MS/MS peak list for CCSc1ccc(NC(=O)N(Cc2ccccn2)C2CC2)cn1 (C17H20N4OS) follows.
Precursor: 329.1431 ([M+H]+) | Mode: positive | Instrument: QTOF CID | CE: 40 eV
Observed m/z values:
|| m/e || Intensity || label ||
|| 82.053 || 0.04 || C4H6N2+ ||
|| 92.050 || 0.71 || C6H6N+ ||
|| 98.097 || 0.24 ||  ||
|| 119.025 || 0.15 || C6H3N2O+ ||
|| 126.037 || 0.04 || C6H8NS+ ||
|| 132.081 || 0.37 || C9H10N+ ||
|| 147.093 || 0.05 || C9H11N2+ ||
|| 149.108 || 0.60 || C9H13N2+ ||
|| 153.012 || 0.63 || C6H5N2OS+ ||
|| 175.087 || 0.17 || C10H11N2O+ ||
|| 181.044 || 1.00 || C8H9N2OS+ ||
|| 205.074 || 0.03 ||  ||
|| 228.061 || 0.03 ||  ||
|| 230.075 || 0.14 || C12H12N3S+ ||
|| 258.106 || 0.49 ||  ||
|| 260.122 || 0.21 ||  ||
CCS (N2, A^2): 185.4
